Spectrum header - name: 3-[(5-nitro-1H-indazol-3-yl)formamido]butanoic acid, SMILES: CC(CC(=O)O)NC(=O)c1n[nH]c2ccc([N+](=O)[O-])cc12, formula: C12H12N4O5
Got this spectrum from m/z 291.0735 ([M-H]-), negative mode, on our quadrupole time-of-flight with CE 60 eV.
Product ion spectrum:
m/z 88.031   3% | 89.027   2% | 115.030   29% | 116.037   58% | 132.033   100% | 162.031   65%.
